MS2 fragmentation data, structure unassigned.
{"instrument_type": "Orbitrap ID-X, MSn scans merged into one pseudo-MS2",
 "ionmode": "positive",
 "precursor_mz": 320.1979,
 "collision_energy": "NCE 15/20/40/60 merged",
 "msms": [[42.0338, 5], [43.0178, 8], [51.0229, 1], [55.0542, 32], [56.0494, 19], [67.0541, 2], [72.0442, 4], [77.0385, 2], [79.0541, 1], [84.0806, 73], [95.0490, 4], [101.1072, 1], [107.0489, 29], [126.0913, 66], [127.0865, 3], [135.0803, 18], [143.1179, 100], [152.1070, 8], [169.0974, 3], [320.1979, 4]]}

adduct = [M+H]+
formula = C17H25N3O3
smiles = C(=O)(NC(C)Cc1ccc(O)cc1)NC1CCN(C(C)=O)CC1
name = 1-(1-acetylpiperidin-4-yl)-3-[1-(4-hydroxyphenyl)propan-2-yl]urea
